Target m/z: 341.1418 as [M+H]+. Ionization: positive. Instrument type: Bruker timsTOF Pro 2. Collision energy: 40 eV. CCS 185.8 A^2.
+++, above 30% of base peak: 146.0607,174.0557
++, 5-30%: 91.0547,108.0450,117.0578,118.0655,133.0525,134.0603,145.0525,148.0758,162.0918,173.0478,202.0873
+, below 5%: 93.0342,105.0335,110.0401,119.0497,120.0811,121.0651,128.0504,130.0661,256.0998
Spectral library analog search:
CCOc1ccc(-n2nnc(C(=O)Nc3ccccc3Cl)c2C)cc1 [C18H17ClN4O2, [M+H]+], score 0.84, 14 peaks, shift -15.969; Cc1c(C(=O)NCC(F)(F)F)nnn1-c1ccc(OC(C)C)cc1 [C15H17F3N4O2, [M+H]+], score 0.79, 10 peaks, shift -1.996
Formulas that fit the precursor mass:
C11H17FN10S (+0.8 ppm), C18H17FN4O2 (+2.9 ppm), C11H14F2N10O (+7.4 ppm); 59 CHNOPSFCl formulas within 10 ppm
Empirical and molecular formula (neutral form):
C18H17FN4O2
Parent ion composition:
C18H18FN4O2+
What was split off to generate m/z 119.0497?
C10H11FN4O
Proposed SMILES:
CCOc1ccc(-n2nnc(C(=O)Nc3ccc(F)cc3)c2C)cc1
